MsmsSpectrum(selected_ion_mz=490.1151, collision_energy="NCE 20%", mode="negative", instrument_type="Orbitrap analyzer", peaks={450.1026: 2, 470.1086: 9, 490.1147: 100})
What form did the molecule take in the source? [M-H]-. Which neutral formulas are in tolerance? C16H30NO12PS (-0.5 ppm), C18H22ClF3N7O2P (+2.1 ppm), C22H20F3N5O3S (-3.1 ppm); 200 CHNOPSFCl formulas within 5 ppm. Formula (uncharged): C22H20F3N5O3S. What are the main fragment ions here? 470.1086 C22H18F2N5O3S-. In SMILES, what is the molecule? CS(=O)(=O)c1cccc(CNc2nc(Nc3ccc4c(c3)CCC(=O)N4)ncc2C(F)(F)F)c1.
